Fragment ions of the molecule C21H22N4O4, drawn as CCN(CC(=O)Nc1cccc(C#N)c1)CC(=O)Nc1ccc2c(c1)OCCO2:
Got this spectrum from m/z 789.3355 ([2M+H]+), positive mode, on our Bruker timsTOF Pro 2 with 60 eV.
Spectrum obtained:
weak, <5%	131.062; 152.073; 217.102; 218.112
medium, 5-30%	164.072
strong, >30%	216.113; 249.125
CCS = 271.9
